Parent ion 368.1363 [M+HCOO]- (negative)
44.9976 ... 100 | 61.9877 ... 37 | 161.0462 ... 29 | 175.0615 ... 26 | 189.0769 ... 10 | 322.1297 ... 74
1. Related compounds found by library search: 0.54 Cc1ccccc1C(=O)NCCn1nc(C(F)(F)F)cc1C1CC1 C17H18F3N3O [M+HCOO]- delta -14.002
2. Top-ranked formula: C17H17N5O2
3. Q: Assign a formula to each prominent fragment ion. 322.1297 C17H16N5O2-, 161.0462 C7H5N4O-
4. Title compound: N-benzyl-2-(4-oxo-4,6,7,8-tetrahydro-3H-pyrrolo[2,1-f]purin-3-yl)acetamide
5. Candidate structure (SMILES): n1cn(CC(=O)NCc2ccccc2)c(=O)c2c1nc1n2CCC1
6. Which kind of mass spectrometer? Orbitrap ID-X
7. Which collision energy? stepped or merged NCE 15/20/60
